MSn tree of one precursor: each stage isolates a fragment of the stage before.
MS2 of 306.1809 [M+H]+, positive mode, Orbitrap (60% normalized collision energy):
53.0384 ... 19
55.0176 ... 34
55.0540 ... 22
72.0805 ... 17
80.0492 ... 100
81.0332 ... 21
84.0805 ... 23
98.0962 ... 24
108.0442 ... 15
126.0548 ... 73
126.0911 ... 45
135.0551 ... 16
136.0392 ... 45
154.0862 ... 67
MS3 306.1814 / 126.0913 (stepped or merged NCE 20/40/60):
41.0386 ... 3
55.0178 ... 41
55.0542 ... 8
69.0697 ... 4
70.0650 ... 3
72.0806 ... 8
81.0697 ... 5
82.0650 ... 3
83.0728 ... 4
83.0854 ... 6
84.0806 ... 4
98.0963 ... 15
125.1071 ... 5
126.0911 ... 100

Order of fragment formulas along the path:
C16H24N3O3+, minus C9H12N2O2 gives C7H12NO+
Suggest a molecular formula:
C16H23N3O3
Top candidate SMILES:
CCOc1cccc(CC(=O)NC2CCC(=O)NC2(C)C)n1
